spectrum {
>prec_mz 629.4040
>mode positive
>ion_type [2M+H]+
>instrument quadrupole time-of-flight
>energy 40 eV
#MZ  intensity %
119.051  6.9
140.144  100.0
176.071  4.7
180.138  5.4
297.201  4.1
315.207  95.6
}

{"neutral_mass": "314.1994", "formula": "C19H26N2O2", "rdbe": "8", "groups": "amide; benzene ring; pyrrolidine", "smiles": "Cc1ccccc1C(=O)NCC(=O)N1CCC2(CCC(C)C2)C1"}
